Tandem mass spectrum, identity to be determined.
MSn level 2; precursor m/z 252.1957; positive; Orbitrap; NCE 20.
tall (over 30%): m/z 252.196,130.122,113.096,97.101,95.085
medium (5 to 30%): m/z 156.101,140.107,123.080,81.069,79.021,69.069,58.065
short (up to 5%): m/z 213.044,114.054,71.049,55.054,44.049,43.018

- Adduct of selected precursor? [M+H-H2O]+
- Formula: C15H27NO3
- Which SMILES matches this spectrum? C1COCCC1C(C)NC(=O)CC1(O)CCCCC1
